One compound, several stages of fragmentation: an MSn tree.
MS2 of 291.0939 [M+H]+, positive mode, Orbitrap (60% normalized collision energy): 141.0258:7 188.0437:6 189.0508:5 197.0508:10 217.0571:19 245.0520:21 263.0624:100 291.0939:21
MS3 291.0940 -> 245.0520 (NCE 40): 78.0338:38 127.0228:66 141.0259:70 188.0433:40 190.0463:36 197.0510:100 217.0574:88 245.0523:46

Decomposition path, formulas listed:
C15H13F2N2O2+ -(C2H6O)-> C13H7F2N2O+
Formula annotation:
C15H12F2N2O2
Which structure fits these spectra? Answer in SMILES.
O=C(O)c1nn(-c2ccc(F)cc2F)c2c1C1CCC2C1
